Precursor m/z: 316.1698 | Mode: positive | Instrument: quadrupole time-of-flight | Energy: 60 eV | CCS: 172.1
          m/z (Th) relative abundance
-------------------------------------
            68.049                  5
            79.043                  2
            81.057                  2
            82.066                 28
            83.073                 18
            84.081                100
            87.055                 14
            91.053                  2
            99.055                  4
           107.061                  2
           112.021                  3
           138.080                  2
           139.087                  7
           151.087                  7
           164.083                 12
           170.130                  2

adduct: [M+H]+
candidate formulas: C11H26FN3O4S (-0.9 ppm), C14H25N3O3S (+2.7 ppm), C12H22FN7S (-5.1 ppm), C13H28Cl2FN3 (-6.1 ppm), C16H23F2NO3 (-6.6 ppm); 29 CHNOPSFCl formulas within 10 ppm
formula: C14H25N3O3S
diagnostic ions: 84.081 = tetrahydropyridinium (piperidine type)
smiles: CC(CS(=O)(=O)N1CCCC(N2CCNC2=O)C1)C1CC1
